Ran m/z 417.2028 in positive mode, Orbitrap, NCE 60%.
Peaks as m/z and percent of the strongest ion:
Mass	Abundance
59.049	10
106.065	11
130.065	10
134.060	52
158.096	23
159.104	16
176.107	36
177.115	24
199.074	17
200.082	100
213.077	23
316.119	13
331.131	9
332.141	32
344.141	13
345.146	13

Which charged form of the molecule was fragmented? [M+H]+
Calc. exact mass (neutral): 416.1961
Which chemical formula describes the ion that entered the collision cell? C23H25N6O2+
Annotate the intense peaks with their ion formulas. 316.119 C18H14N5O+, 213.077 C11H9N4O+, 199.074 C11H9N3O+, 177.115 C11H15NO+, 176.107 C11H14NO+, 159.104 C11H13N+, 158.096 C11H12N+, 134.060 C8H8NO+
What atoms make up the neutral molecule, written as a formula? C23H24N6O2
rdbe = 15
Superclass/class: Organoheterocyclic compounds > Piperidines > Phenylpiperidines
Putative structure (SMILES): CN1c2ccccc2C(=O)Nc2cnc(Nc3ccc(N4CCC(O)CC4)cc3)nc21
What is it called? XMD16-5
